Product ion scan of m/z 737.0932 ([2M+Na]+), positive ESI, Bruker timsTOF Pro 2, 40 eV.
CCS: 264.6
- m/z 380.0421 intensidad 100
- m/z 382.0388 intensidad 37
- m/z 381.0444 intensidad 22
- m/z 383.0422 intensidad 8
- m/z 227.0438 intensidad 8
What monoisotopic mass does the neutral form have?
357.0516
Identify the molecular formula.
C17H12ClN3O4
